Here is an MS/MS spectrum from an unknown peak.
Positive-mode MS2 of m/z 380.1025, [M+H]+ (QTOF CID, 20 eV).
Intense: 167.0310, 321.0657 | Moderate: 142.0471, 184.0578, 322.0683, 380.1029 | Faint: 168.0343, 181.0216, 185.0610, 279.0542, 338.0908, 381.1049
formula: C18H13F4N3O2
smiles: c1(F)cccc(F)c1C(Cc1nc(-c2ccc(F)c(F)c2)no1)NC(C)=O
